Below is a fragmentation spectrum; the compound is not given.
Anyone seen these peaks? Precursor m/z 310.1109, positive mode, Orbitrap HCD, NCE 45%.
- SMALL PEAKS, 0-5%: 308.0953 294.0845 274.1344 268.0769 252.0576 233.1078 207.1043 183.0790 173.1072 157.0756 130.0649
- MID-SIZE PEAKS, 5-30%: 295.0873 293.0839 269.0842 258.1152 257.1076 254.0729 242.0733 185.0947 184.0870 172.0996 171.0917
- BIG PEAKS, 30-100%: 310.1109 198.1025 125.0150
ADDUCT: [M+H]+
FORMULA: C18H16ClN3
SMILES: c1(C)cccc2c1NC(c1ccc(Cl)cc1)n1nc(C)cc1-2
